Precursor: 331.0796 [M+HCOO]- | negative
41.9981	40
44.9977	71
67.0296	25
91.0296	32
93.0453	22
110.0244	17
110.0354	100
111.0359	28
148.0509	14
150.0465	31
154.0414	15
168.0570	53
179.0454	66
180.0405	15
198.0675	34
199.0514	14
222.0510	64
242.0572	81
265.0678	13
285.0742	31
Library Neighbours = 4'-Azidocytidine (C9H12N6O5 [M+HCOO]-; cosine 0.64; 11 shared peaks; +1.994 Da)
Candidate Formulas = C12H10N6O3 (-0.1 ppm), C9H14ClF3N4O (+2.0 ppm), C11H20ClFO3S (+2.9 ppm), C9H11FN6O4 (-4.1 ppm), C10H23O3PS2 (-4.3 ppm); 26 CHNOPSFCl formulas within 5 ppm
Formula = C9H11FN6O4
Fragments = 242.0572 C9H9FN3O4-, 222.0510 C9H8N3O4-, 198.0675 C8H9FN3O2-, 110.0354 C4H4N3O-, 41.9981 CNO-
Groups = alcohol; pyrimidine
Smiles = [N-]=[N+]=NC1(CO)OC(n2ccc(N)nc2=O)C(F)C1O
Name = Azvudine
Instrument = Orbitrap ID-X
Collision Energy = merged NCE 15/20/60
